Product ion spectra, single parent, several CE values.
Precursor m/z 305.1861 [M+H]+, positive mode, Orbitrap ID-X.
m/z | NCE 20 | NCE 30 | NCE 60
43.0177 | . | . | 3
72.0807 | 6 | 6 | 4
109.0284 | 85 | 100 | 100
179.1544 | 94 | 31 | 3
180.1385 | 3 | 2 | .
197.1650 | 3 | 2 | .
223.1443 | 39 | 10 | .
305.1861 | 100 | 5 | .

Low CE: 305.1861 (C17H25N2O3+) most intense. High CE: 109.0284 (C6H5O2+) most intense.
fragments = 223.1443 C12H19N2O2+, 179.1544 C11H19N2+, 109.0284 C6H5O2+
formula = C17H24N2O3
smiles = c1cc(C(=O)N2CCC(CC(=O)N3CCCC3)CC2)c(C)o1
